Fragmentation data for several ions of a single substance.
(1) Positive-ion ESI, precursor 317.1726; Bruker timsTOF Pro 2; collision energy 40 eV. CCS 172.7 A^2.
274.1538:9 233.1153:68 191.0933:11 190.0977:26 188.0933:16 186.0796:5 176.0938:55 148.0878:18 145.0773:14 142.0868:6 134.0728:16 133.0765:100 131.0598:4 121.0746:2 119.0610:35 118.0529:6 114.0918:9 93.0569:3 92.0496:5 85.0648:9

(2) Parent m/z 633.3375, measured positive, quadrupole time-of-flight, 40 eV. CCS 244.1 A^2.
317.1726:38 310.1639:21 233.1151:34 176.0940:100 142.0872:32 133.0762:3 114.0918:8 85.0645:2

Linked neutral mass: 316.1653 from 317.1726 as [M+H]+; 316.1651 from 633.3375 as [2M+H]+
Formula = C15H20N6O2
Fragments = from the [M+H]+ precursor, 233.1153 C10H13N6O+, 188.0933 C9H10N5+, 176.0938 C8H10N5+, 133.0765 C8H9N2+, 119.0610 C7H7N2+
Smiles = Cn1nnnc1-c1cccc(NC(=O)CNC(=O)C(C)(C)C)c1
Name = 2,2-dimethyl-N-({[3-(1-methyl-1H-1,2,3,4-tetrazol-5-yl)phenyl]carbamoyl}methyl)propanamide
